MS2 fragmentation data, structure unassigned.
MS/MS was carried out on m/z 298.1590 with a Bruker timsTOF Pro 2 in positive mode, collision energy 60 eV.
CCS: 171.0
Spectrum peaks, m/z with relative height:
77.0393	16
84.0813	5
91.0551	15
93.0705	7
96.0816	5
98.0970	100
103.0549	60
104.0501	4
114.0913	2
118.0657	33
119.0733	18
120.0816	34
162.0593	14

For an [M+H]+ ion, the uncharged species has mass 298.1590 - 1.0073 = 297.1517 Da.
20 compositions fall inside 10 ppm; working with C14H23N3O2S (+2.1 ppm; RDBE 5).
Which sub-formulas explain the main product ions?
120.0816 C8H10N+, loss of C6H14N2O2S
119.0733 C8H9N+, loss of C6H15N2O2S
118.0657 C8H8N+, loss of C6H16N2O2S
103.0549 C8H7+, loss of C6H17N3O2S
98.0970 C6H12N+, loss of C8H12N2O2S
Rough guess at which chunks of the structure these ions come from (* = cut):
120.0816 *CC(N)c1ccccc1
119.0733 *CC(N)c1ccccc1
118.0657 *CC(N)c1ccccc1
103.0549 *CC(*)c1ccccc1
The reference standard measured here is N-(2-amino-2-phenylethyl)-1-(piperidin-4-yl)methanesulfonamide, C14H23N3O2S, NC(CNS(=O)(=O)CC1CCNCC1)c1ccccc1.
